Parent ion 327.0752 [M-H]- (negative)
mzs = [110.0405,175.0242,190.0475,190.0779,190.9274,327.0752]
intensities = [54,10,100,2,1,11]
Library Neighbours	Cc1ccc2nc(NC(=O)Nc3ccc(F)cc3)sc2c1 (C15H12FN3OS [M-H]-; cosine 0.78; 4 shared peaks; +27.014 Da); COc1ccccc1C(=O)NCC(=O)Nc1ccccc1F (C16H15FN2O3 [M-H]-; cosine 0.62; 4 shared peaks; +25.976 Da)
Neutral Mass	328.0835
Formula	C15H12F4N2O2
Precursor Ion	C15H11F4N2O2-
Fragments	110.0405 C6H5FN-
Smiles	COc1ccc(C(F)(F)F)cc1NC(=O)Nc1ccccc1F
Instrument	Orbitrap ID-X
Collision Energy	NCE 15
